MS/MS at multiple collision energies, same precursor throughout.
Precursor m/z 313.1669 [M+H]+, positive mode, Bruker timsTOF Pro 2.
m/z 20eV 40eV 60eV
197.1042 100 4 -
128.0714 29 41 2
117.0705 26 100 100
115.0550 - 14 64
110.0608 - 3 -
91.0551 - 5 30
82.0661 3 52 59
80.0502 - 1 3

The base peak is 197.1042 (C8H13N4O2+) when the collision energy is low and 117.0705 (C9H9+) when it is high.
Question: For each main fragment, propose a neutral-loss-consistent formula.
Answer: 197.1042 C8H13N4O2+, 128.0714 C6H10NO2+, 117.0705 C9H9+, 115.0550 C9H7+, 91.0551 C7H7+, 82.0661 C5H8N+
Question: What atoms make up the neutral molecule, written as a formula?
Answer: C17H20N4O2
Question: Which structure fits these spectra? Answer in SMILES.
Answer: c1ccc2c(c1)C(NC1CC(C(=O)O)CC1n1ccnn1)CC2
Question: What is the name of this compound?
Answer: (3R,4S)-3-[(2,3-dihydro-1H-inden-1-yl)amino]-4-(1H-1,2,3-triazol-1-yl)cyclopentane-1-carboxylic acid
